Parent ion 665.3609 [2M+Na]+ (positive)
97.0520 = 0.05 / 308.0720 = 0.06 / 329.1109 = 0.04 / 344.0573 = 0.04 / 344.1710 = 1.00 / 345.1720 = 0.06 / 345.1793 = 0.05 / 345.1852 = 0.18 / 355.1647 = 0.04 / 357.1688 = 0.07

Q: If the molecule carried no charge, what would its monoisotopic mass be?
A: 321.1853
Q: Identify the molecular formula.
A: C17H24FN3O2
Q: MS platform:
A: Bruker timsTOF Pro 2
Q: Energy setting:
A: 20/40/60 eV combined
Q: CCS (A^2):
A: 252.2
